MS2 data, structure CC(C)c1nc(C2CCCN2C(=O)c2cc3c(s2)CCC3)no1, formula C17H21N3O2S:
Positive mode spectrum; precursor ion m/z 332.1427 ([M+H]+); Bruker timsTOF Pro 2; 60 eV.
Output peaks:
Mass                  relative abundance
-------------------------------------------
151.0217              100
123.0270              16
79.0547               12
77.0393               6
